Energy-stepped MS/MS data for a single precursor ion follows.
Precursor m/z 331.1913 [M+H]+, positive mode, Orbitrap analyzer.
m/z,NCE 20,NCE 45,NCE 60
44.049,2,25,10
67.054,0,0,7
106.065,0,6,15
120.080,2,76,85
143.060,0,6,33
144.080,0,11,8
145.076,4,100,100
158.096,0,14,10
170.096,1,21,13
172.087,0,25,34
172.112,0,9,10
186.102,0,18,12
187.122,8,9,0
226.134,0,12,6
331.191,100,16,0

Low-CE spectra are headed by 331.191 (C21H23N4+); high-CE spectra are headed by 145.076 (C9H9N2+).
1. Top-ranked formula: C21H22N4
2. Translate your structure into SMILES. Cc1nc2ccccc2nc1N1CC2CN(c3ccccc3)CC2C1
